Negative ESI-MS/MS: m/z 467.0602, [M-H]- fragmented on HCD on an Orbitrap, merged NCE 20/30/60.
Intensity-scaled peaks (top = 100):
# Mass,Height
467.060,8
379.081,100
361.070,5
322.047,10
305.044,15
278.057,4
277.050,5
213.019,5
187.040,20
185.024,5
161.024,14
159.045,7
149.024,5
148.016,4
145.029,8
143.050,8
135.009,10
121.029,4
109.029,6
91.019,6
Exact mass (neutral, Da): 468.0693
Formula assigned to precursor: C23H15O11-
Identify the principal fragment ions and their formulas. 379.081 C21H15O7-, 187.040 C11H7O3-, 161.024 C9H5O3-
Label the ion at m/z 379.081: C21H15O7-
Neutral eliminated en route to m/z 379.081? C2O4
What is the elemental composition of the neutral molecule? C23H16O11
What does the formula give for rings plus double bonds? 16
Name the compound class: Organoheterocyclic compounds > Benzopyrans > 1-benzopyrans
Which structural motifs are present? carboxylic acid; alcohol; benzene ring
Identity: cromolyn
Translate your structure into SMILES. c12cccc(OCC(O)COc3cccc4oc(C(=O)O)cc(=O)c34)c1c(=O)cc(C(=O)O)o2
